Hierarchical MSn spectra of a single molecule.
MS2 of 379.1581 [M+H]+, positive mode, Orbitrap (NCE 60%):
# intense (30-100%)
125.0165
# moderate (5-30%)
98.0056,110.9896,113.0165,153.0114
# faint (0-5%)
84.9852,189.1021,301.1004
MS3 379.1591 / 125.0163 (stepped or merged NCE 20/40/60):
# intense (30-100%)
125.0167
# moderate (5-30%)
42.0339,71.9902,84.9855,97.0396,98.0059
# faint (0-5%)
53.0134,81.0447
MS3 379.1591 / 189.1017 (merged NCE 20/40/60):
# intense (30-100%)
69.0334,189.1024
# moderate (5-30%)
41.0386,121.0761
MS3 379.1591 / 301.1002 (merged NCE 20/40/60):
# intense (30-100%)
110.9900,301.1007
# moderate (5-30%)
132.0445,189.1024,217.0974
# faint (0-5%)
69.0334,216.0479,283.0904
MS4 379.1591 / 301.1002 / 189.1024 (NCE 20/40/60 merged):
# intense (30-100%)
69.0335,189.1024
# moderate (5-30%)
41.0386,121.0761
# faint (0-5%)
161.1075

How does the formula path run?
C21H23N4OS+, minus C16H18N2O gives C5H5N2S+
MolecularFormula: C21H22N4OS. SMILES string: N#Cc1c2c(c3c(c1NC(=O)CSc1ncccn1)CCCC3)CCCC2.
